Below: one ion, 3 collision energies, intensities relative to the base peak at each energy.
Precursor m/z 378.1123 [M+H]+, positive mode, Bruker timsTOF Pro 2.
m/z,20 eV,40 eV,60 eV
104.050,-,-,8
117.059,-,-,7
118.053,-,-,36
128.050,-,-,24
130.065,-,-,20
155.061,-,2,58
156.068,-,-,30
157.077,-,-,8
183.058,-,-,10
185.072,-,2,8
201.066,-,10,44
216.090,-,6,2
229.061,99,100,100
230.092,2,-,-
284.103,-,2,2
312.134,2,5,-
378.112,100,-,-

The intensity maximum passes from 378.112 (C17H20N3O5S+) at low energy to 229.061 (C12H9N2O3+) at high energy.
- Give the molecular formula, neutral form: C17H19N3O5S
- Identify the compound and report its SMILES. Cc1c(C(=O)O)cnn1-c1ccc(C(=O)N(C)C2CCS(=O)(=O)C2)cc1
